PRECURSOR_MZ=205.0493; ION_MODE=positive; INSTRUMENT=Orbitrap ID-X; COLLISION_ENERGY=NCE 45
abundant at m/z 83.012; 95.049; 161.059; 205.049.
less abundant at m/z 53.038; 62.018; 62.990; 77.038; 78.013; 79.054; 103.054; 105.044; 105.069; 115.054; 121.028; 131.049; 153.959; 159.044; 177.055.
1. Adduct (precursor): [M+H]+
2. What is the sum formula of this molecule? C11H8O4
3. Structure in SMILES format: c1(=O)c(C)c(C(=O)O)oc2ccccc12
